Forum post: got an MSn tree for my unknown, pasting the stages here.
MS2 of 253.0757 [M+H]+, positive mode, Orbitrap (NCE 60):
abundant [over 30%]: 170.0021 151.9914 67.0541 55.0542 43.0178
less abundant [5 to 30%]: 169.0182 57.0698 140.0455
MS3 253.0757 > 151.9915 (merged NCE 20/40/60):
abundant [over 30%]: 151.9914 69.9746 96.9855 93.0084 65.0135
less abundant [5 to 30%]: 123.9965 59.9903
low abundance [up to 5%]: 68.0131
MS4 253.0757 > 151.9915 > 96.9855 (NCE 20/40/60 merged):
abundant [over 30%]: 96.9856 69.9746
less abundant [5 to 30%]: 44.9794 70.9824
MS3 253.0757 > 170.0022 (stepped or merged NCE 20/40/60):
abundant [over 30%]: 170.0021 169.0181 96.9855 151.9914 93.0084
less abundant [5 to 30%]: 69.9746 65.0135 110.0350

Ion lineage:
C10H13N4O2S+ -(C5H11NO)-> C5H2N3OS+ -(C2HNO)-> C3HN2S+
1. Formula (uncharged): C10H12N4O2S
2. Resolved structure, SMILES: O=c1[nH]c(=S)n(CC2CCCO2)c2nc[nH]c12
